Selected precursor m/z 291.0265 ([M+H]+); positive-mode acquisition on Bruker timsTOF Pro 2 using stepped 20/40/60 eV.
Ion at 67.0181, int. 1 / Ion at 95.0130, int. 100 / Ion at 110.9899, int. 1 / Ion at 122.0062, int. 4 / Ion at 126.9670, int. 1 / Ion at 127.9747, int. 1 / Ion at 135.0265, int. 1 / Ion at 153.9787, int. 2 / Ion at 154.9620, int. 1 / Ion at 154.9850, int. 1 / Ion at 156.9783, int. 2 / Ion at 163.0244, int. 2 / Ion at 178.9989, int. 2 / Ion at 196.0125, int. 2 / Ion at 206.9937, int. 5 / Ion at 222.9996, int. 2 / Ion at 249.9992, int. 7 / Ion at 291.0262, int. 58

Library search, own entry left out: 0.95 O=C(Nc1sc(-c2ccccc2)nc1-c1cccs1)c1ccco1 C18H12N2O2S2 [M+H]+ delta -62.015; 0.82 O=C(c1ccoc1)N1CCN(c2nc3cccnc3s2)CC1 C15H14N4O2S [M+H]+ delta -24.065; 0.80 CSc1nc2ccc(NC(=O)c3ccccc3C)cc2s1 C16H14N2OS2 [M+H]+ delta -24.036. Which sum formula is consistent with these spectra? C13H10N2O2S2. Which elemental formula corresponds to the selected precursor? C13H11N2O2S2+. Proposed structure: Cc1nc(-c2cccs2)c(NC(=O)c2ccco2)s1. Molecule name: N-[2-methyl-4-(thiophen-2-yl)-1,3-thiazol-5-yl]furan-2-carboxamide.
